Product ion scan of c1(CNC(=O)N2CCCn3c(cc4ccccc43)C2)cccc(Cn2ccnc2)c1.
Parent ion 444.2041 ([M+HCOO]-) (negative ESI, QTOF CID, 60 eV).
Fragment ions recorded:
67.0304 3 C3H3N2-
116.0503 100 C8H6N-
129.0578 26
130.0654 12 C9H8N-
144.0453 81 C9H6NO-
157.0767 37 C10H9N2-
183.0951 2
185.1072 5 C12H13N2-
Ion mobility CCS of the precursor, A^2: 205.0
